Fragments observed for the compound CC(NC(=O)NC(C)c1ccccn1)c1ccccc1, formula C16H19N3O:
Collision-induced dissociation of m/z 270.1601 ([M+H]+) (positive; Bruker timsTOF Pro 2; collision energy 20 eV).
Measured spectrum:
{"mz": [105.0700, 106.0657, 123.0922, 149.0714], "ab": [72, 511, 1000, 635]}
Collision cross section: 161.3
